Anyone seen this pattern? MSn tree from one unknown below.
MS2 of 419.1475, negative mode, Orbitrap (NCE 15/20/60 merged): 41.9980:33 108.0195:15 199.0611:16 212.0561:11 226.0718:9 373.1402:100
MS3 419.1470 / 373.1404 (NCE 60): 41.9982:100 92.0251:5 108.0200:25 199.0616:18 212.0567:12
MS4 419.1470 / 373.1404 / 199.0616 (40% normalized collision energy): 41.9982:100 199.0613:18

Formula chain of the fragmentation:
C21H19N6O4-, minus CH2O2 gives C20H17N6O2-
adduct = [M+HCOO]-
formula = C20H18N6O2
smiles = Cc1ccc(C)c(NC(=O)Cn2cnc(-c3noc(-c4ccncc4)n3)c2)c1
